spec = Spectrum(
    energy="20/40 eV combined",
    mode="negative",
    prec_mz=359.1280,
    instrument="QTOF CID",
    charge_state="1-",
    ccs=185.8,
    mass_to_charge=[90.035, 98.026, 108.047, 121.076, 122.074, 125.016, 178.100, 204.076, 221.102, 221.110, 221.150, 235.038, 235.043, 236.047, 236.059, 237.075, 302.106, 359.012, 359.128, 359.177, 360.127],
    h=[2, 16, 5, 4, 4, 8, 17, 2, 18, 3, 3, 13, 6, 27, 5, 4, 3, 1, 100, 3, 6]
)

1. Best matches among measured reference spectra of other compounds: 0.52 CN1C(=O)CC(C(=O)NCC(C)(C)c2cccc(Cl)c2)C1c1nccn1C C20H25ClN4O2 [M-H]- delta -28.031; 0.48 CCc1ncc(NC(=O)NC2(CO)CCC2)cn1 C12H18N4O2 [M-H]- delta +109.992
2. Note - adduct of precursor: [M-H]-
3. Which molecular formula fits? C18H21ClN4O2
4. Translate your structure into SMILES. CN1C(=O)CC(C(=O)NCCc2cccc(Cl)c2)C1c1cnn(C)c1
